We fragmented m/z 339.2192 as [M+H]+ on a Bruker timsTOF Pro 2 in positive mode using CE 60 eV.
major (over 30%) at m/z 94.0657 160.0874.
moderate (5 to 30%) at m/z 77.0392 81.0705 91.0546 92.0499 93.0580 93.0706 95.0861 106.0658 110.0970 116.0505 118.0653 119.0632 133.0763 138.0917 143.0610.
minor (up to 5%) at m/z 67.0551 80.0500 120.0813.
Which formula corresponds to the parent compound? C20H26N4O. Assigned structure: CC(C)n1nc(-c2ccccc2)cc1NC(=O)C1CC2CCC1NC2.
